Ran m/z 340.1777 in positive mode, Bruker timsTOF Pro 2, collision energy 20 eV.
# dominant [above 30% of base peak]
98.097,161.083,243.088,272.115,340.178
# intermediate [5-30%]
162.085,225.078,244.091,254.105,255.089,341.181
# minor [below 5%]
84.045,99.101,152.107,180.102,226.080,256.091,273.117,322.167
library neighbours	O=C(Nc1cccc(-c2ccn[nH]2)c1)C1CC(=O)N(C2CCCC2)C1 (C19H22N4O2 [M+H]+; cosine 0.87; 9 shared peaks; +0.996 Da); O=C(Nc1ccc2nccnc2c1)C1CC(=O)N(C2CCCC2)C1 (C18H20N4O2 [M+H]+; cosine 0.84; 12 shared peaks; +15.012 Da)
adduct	[M+H]+
candidate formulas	C13H24F3N5S (-0.1 ppm), C15H22FN5O3 (-0.7 ppm), C18H21N5O2 (+2.6 ppm); 33 CHNOPSFCl formulas within 10 ppm
formula	C18H21N5O2
smiles	O=C(Nc1ccccc1-c1nnc[nH]1)C1CC(=O)N(C2CCCC2)C1
